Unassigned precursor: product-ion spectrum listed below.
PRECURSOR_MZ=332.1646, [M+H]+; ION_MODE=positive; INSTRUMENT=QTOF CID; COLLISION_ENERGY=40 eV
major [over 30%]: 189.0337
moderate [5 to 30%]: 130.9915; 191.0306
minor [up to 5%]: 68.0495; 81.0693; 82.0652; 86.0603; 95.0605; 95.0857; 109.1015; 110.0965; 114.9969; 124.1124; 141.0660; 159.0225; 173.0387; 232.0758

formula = C14H25N3O4S
smiles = COCCn1cc(S(=O)(=O)N2CCC(O)CC(C)(C)C2)cn1
